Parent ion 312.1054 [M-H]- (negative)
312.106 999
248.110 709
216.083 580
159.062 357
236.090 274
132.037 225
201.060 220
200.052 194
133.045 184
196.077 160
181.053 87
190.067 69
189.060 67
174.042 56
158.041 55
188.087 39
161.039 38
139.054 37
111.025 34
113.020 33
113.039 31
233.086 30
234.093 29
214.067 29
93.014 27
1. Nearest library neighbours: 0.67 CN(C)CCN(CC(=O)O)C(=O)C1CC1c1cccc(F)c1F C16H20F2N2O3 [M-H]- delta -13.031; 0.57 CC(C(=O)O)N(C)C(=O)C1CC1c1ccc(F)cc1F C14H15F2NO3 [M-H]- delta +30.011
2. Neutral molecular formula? C15H17F2NO4
3. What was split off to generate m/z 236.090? C2H4O3
4. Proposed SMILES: COCCN(CC(=O)O)C(=O)C1CC1c1c(F)cccc1F
5. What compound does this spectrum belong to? 2-{1-[2-(2,6-difluorophenyl)cyclopropyl]-N-(2-methoxyethyl)formamido}acetic acid
6. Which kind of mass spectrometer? Bruker timsTOF Pro 2
7. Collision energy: stepped 20/40/60 eV
8. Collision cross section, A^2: 175.2
